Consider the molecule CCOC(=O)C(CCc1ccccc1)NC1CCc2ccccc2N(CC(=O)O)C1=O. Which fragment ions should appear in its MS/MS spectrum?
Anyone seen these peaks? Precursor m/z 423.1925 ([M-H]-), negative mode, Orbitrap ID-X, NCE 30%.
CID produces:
[174.092, 100], [91.055, 23], [231.077, 13], [423.193, 12], [172.077, 10], [130.066, 8], [333.161, 7], [315.149, 6], [218.082, 6], [305.166, 6], [116.050, 5], [229.098, 5]
